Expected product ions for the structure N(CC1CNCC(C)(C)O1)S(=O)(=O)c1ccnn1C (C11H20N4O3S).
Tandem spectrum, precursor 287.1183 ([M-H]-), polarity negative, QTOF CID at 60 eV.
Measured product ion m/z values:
**+++, above 30% of base peak** 77.966 81.046 145.008 160.018
**++, 5-30%** 81.033 82.017 63.962 64.970 96.057
**+, below 5%** 287.115 120.056 94.043
CCS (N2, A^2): 167.9
